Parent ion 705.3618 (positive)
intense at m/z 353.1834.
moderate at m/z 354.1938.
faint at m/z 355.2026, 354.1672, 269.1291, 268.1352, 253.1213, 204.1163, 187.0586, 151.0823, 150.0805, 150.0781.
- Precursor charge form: [2M+H]+
- What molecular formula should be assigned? C17H20N8O
- What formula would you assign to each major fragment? 353.1834 C17H21N8O+; 150.0781 C6H8N5+
- Any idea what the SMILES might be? Cc1nnc2ccc(NC3CC(=O)N(C4CC4)C3c3ccnn3C)nn12
- Which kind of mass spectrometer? Bruker timsTOF Pro 2
- Energy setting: stepped 20/40/60 eV
